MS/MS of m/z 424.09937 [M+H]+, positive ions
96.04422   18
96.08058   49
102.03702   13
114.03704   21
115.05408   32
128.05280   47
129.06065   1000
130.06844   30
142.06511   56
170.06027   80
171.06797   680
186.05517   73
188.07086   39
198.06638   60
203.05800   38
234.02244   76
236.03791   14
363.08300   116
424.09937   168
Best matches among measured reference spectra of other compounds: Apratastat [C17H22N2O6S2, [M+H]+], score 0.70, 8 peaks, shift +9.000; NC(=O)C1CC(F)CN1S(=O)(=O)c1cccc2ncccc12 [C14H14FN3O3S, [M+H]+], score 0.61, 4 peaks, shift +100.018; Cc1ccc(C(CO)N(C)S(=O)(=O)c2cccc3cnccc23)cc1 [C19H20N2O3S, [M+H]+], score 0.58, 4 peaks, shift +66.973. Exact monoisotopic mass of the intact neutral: 423.0923. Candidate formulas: C18H21N3O5S2 (-0.4 ppm), C14H25F3NO4PS2 (+1.5 ppm), C14H24ClF2NO7S (-2.2 ppm), C10H20ClF6N5O2S (-2.2 ppm), C20H23Cl2N3OS (-4.2 ppm); 114 CHNOPSFCl formulas within 5 ppm. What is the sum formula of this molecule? C18H21N3O5S2. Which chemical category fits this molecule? Organic oxygen compounds > Organooxygen compounds > Ethers. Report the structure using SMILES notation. CC1(C)SCCN(S(=O)(=O)c2ccc(Oc3ccncc3)cc2)C1C(=O)NO. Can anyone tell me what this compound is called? Prinomastat. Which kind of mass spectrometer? Orbitrap ID-X. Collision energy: merged NCE 20/30/60.
